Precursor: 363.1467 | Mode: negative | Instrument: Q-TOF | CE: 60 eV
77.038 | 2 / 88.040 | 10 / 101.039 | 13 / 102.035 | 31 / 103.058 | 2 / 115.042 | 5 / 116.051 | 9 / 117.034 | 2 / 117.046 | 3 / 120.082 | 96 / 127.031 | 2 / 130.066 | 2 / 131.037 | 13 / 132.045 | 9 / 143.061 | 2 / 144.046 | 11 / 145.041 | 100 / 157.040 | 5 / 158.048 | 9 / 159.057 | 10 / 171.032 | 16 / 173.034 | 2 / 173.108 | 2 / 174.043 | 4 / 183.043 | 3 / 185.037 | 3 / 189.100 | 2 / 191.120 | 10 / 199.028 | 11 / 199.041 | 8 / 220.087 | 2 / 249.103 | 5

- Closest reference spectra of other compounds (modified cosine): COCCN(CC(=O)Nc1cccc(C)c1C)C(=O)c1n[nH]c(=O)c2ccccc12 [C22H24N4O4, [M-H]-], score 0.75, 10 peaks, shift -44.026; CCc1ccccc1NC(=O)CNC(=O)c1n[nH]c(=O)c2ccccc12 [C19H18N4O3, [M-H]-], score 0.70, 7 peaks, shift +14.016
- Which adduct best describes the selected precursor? [M-H]-
- Identify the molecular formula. C20H20N4O3
- Peak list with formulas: 191.120 C11H15N2O-, 145.041 C8H5N2O-, 144.046 C9H6NO-, 132.045 C8H6NO-, 120.082 C8H10N-, 116.051 C8H6N-, 102.035 C7H4N-, 101.039 C8H5-
- Functional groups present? amide; benzene ring
- Structural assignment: Cc1ccc(C)c(NC(=O)CN(C)C(=O)c2n[nH]c(=O)c3ccccc23)c1
- Any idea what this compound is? N-(2,5-dimethylphenyl)-2-[N-methyl-1-(4-oxo-3,4-dihydrophthalazin-1-yl)formamido]acetamide
